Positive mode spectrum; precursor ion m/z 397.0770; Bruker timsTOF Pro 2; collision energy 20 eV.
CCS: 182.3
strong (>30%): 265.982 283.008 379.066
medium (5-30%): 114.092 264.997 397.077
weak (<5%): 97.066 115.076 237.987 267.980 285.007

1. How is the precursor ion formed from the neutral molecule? [M+H]+
2. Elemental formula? C17H21BrN2O4
3. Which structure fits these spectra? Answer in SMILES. CC(C)(CCC(=O)O)NC(=O)C1CCN(c2ccccc2Br)C1=O
4. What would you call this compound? 4-{[1-(2-bromophenyl)-2-oxopyrrolidin-3-yl]formamido}-4-methylpentanoic acid
